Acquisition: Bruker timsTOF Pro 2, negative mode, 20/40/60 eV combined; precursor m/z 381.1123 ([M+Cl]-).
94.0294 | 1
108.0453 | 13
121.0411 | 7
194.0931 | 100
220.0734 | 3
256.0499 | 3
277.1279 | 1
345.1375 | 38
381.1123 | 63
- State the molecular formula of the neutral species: C17H19FN4O3
- Major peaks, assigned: 345.1375 C17H18FN4O3-; 220.0734 C10H10N3O3-; 194.0931 C9H12N3O2-; 121.0411 C6H5N2O-; 108.0453 C6H6NO-
- Neutral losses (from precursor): ClH (hydrogen chloride) to 345.1375
- In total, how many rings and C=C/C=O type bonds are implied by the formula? 10
- Give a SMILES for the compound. Fc1ccc(CNC(=O)NCC(=O)NCc2ccc(OC)nc2)cc1
